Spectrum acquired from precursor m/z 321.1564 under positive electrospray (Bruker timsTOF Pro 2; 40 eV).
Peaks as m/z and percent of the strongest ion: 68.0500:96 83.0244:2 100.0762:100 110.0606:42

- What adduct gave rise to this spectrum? [M+H]+
- Identify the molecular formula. C15H20N4O4
- Which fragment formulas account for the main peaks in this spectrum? 110.0606 C6H8NO+, 100.0762 C5H10NO+, 68.0500 C4H6N+
- Which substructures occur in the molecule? amide, methoxy, pyrrolidine
- Any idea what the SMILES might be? COC1CC(c2nc(C)no2)N(C(=O)Cc2c(C)noc2C)C1
